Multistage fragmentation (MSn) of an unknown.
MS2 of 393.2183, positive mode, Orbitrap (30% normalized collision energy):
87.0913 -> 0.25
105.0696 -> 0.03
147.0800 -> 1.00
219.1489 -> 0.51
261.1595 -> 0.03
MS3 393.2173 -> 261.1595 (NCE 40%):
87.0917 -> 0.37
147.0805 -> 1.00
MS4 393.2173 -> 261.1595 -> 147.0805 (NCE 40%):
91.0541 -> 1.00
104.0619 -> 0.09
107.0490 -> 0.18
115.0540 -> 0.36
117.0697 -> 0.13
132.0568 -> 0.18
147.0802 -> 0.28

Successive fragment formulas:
C24H29N2O3+ -(C9H8O)-> C15H21N2O2+ -(C5H10N2O)-> C10H11O+
Selected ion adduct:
[M+H]+
Formula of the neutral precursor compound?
C24H28N2O3
Predicted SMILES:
COc1cccc2c1C(C(=O)N1CCN(C(=O)Cc3ccccc3C)CC1)CC2
